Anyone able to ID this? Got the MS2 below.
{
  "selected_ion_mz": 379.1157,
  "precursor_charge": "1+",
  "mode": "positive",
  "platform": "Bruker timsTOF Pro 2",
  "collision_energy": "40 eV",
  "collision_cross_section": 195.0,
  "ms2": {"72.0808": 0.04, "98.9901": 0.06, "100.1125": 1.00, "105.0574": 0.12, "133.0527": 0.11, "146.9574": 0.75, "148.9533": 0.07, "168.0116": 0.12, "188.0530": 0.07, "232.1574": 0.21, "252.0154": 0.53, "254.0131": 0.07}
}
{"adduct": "[M+H]+", "formula": "C18H22N2O3S2", "groups": "amide, aniline nitrogen, sulfonamide, benzene ring, thiophene", "smiles": "C=C(C)CN(CC)C(=O)Cc1ccc(NS(=O)(=O)c2cccs2)cc1"}
